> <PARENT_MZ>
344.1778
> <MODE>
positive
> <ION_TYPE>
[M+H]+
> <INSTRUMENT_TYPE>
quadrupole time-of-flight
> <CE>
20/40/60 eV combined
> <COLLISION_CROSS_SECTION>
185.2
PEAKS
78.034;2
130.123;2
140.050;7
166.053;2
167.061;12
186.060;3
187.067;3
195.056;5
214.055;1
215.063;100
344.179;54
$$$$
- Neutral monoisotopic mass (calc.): 343.1696
- Which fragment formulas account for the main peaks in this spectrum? 215.063 C12H8FN2O+
- The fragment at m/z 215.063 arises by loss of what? C7H15NO
- What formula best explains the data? C19H22FN3O2
- Structure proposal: CC1CN(C(=O)c2cccnc2Nc2ccccc2F)CC(C)(C)O1
- Exam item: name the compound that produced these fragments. N-(2-fluorophenyl)-3-(2,2,6-trimethylmorpholine-4-carbonyl)pyridin-2-amine
